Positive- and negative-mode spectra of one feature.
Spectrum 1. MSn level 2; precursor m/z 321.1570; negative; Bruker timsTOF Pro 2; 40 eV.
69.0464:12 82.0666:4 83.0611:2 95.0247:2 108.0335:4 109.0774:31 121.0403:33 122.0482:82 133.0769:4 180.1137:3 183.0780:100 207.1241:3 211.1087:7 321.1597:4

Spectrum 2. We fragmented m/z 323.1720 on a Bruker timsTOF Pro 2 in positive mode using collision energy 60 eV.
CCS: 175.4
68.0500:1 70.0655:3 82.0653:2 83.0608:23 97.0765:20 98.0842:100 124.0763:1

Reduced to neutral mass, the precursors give 322.1643 from 321.1570 as [M-H]-; 322.1647 from 323.1720 as [M+H]+.
1. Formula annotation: C15H22N4O4
2. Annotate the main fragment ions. from the [M-H]- precursor, 183.0780 C8H11N2O3-; 122.0482 C6H6N2O-; 121.0403 C6H5N2O-; 109.0774 C6H9N2-; 69.0464 C3H5N2-
3. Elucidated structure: O=C(O)C1(N2CCN(Cc3nc(C4CC4)no3)CC2)CCOC1
